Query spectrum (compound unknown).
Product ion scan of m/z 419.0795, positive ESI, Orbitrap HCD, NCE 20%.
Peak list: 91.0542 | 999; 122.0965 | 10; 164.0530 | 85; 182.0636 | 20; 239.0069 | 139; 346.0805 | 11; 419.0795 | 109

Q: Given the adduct [M+H]+, what is the neutral mass? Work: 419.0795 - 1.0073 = 418.0722 Da.
Allowing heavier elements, C20H23BrN2OS fits at +1.9 ppm (RDBE 10).
Fragment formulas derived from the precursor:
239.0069 C11H12BrO+, loss of C9H12N2S
164.0530 C9H10NS+, loss of C11H14BrNO
91.0542 C7H7+, loss of C13H17BrN2OS; benzyl/tropylium
Candidate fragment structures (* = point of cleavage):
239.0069 *C(=O)c1ccc(C(C)(C)C)c(Br)c1
164.0530 *C(=S)N(C)Cc1ccccc1
91.0542 *Cc1ccccc1
Structure: CN(Cc1ccccc1)C(=S)NC(=O)c1ccc(C(C)(C)C)c(Br)c1 (C20H23BrN2OS).
